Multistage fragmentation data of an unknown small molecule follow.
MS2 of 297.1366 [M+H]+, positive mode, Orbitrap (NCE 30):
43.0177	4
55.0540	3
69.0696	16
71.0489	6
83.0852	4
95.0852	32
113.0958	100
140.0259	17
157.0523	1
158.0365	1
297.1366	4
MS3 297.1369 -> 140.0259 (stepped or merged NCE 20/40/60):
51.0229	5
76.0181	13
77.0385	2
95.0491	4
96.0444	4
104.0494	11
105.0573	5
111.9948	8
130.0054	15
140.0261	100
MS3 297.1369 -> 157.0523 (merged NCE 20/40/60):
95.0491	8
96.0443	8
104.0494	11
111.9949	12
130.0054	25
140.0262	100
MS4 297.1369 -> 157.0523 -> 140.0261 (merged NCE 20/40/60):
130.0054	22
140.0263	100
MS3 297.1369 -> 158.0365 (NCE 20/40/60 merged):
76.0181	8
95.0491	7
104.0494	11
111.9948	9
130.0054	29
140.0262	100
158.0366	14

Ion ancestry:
C15H22ClN2O2+ -(C8H15NO2)-> C7H7ClN+
C15H22ClN2O2+ -(C8H12O2)-> C7H10ClN2+ -(H3N)-> C7H7ClN+
1. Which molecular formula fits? C15H21ClN2O2
2. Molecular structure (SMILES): n1cc(Cl)ccc1C(C)NC(=O)C1(CC)CCOCC1
